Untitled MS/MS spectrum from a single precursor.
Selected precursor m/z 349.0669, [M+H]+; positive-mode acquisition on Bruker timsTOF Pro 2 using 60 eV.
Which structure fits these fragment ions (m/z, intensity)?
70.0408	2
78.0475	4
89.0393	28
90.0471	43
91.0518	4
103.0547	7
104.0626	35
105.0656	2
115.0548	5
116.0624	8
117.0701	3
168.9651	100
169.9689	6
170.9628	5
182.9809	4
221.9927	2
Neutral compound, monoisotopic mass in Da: 348.0586
Precursor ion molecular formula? C15H18BrN4O+
Which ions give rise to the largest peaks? 168.9651 C7H6Br+, 90.0471 C7H6+, 89.0393 C7H5+
What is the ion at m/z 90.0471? C7H6+
Neutral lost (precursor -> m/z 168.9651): C8H12N4O
Formula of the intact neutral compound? C15H17BrN4O
What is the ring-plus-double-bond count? 9
Please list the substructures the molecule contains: amide, benzene ring, aryl bromide
SMILES: CC(C(=O)N(Cc1cccc(Br)c1)C1CC1)n1cncn1
